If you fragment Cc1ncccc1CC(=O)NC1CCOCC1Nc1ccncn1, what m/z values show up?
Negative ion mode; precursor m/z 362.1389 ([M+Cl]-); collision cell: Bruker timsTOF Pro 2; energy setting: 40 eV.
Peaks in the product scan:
**Strong, 30-100%** 193.108 [C9H13N4O-]
**Medium, 5-30%** 219.088 [C10H11N4O2-], 106.064 [C7H8N-], 120.058
**Weak, 0-5%** 118.042 [C6H4N3-]
Collision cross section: 184.8
